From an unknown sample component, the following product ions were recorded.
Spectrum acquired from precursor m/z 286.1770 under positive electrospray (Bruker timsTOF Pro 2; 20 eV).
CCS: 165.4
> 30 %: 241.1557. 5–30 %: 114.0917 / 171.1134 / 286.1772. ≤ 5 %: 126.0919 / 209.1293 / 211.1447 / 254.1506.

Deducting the [M+H]+ adduct from the precursor gives 286.1770 - 1.0073 = 285.1697 Da.
Filtering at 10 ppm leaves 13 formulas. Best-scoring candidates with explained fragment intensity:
C13H23N3O4 +3.0 ppm, 100%
C11H25F2N3OS +3.8 ppm, 83%
C11H20FN7O -5.7 ppm, 7%
C13H23F4NO -6.5 ppm, 6%
C8H21F2N7O2 -9.7 ppm, 7%
The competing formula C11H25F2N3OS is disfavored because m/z 171.1134, explained by C13H23N3O4 as C8H15N2O2+, is not a subformula ion of it.
In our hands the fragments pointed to C13H23N3O4: +3.0 ppm, RDBE 4.
Subformula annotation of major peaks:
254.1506 C12H20N3O3+, loss of methanol (CH4O)
241.1557 C12H21N2O3+, loss of formamide (or NH3 + CO) (CH3NO)
171.1134 C8H15N2O2+, loss of C5H9NO2
114.0917 C6H12NO+, loss of C7H12N2O3
Substructure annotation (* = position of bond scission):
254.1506 *CC1(C(N)=O)CCCN1CC(=O)N1CCOCC1
241.1557 *C1(COC)CCCN1CC(=O)N1CCOCC1
171.1134 *CN1CCCC1(COC)C(N)=O
114.0917 *N1CCCC1(*)COC
In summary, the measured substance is COCC1(C(N)=O)CCCN1CC(=O)N1CCOCC1, of composition C13H23N3O4.
